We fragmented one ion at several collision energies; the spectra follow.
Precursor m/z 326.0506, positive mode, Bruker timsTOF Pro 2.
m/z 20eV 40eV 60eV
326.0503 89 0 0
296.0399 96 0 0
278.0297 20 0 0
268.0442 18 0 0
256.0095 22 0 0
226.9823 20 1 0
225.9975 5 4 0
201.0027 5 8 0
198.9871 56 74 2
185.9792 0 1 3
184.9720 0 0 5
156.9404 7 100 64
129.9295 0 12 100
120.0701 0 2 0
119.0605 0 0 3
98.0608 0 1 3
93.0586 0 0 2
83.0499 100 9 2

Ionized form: [M+H]+. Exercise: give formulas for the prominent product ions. 296.0399 C12H15BrN3O+; 278.0297 C12H13BrN3+; 268.0442 C11H15BrN3+; 256.0095 C9H11BrN3O+; 226.9823 C8H8BrN2O+; 198.9871 C7H8BrN2+; 156.9404 C4H2BrN2+; 83.0499 C5H7O+. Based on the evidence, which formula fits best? C13H16BrN3O2. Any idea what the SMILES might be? CC(C)c1ncc(Br)c(C(=O)NC2C3COCC32)n1. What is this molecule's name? 5-bromo-N-[(1R,5S,6R)-3-oxabicyclo[3.1.0]hexan-6-yl]-2-(propan-2-yl)pyrimidine-4-carboxamide.
